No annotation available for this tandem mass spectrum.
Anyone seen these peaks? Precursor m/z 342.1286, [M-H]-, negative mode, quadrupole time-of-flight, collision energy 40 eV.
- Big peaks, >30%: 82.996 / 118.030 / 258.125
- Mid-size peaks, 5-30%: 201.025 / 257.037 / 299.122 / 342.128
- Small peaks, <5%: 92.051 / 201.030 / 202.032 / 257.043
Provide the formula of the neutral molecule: C18H21N3O2S
Report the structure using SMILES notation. O=C(NCCN1CCCC1)c1ccc(NC(=O)c2ccsc2)cc1
